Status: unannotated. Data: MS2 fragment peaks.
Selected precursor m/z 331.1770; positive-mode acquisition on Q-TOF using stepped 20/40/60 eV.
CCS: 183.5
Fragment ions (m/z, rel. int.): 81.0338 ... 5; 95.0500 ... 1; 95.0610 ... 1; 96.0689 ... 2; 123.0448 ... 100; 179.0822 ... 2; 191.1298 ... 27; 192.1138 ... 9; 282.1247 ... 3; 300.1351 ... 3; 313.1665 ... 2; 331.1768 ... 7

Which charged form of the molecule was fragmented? [M+H]+
Ion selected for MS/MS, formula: C17H23N4O3+
Note: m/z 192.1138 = C10H14N3O+
Assign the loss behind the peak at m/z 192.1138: C7H9NO2
Molecular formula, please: C17H22N4O3
Hydrogen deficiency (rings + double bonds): 9
Functional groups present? amide, lactam, furan, pyrazole
Assigned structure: C1CC(=O)N(C)C(c2ccnn2C)C1NC(=O)c1cc(C)oc1C
